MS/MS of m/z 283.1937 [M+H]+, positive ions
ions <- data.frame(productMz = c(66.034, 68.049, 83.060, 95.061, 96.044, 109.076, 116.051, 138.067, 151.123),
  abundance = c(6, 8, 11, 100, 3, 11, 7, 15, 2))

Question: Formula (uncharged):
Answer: C14H23FN4O
Question: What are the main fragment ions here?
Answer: 138.067 C6H8N3O+; 116.051 C5H7FNO+; 109.076 C6H9N2+; 95.061 C5H7N2+; 83.060 C4H7N2+; 68.049 C4H6N+; 66.034 C4H4N+
Question: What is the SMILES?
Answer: CCCCn1cc(CNC(=O)N2CCC(F)C2)c(C)n1
Question: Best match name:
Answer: (3S)-N-[(1-butyl-3-methyl-1H-pyrazol-4-yl)methyl]-3-fluoropyrrolidine-1-carboxamide
Question: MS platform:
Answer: Bruker timsTOF Pro 2
Question: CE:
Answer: 60 eV
Question: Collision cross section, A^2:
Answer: 170.7
